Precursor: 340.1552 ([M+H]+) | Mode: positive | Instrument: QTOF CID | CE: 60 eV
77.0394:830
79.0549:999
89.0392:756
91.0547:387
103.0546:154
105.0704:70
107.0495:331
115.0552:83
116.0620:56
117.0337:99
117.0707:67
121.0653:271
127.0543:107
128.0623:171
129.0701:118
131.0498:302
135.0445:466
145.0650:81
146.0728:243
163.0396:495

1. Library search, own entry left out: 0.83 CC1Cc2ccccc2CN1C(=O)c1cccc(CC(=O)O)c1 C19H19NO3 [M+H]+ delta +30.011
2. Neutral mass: 339.1471
3. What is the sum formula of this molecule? C20H21NO4
4. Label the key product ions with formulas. 163.0396 C9H7O3+; 135.0445 C8H7O2+; 89.0392 C7H5+; 79.0549 C6H7+; 77.0394 C6H5+
5. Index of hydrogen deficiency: 11
6. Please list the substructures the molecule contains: carboxylic acid, amide, methoxy, benzene ring, pyrrolidine
7. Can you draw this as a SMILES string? COc1cccc(C2CCCN2C(=O)c2cccc(CC(=O)O)c2)c1
